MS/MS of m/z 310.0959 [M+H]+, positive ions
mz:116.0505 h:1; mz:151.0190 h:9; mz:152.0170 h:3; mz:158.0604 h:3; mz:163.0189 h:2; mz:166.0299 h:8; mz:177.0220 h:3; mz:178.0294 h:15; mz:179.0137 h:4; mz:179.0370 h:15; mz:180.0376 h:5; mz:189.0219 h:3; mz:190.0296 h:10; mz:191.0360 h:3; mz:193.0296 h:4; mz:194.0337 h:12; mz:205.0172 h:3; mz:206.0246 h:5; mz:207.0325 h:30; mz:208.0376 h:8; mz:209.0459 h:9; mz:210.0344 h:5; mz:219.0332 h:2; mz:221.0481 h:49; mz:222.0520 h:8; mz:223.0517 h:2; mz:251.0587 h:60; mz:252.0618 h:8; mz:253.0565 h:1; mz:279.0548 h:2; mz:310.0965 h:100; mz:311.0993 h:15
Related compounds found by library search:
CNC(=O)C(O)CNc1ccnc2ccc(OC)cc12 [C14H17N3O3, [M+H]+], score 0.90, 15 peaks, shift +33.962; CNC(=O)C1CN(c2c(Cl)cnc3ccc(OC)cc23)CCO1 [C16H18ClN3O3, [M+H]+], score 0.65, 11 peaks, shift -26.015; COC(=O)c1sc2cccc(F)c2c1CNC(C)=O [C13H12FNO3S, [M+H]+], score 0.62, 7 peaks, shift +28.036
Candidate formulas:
C14H16ClN3O3 (+2.0 ppm), C10H17F2N5S2 (-2.3 ppm), C10H9F2N9O (-3.8 ppm), C9H16FN5O4S (-6.7 ppm), C17H12FN3O2 (-8.8 ppm); 51 CHNOPSFCl formulas within 10 ppm
State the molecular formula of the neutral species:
C14H16ClN3O3
Major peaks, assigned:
251.0587 C12H12ClN2O2+; 221.0481 C11H10ClN2O+; 209.0459 C10H10ClN2O+; 207.0325 C10H8ClN2O+; 179.0370 C9H8ClN2+; 177.0220 C9H6ClN2+; 166.0299 C11H4NO+
Identify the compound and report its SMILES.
CNC(=O)C(O)CNc1c(Cl)cnc2ccc(OC)cc12
Assigned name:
3-[(3-chloro-6-methoxyquinolin-4-yl)amino]-2-hydroxy-N-methylpropanamide
Which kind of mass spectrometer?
Bruker timsTOF Pro 2
Collision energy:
stepped 20/40/60 eV
Collision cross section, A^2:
168.0
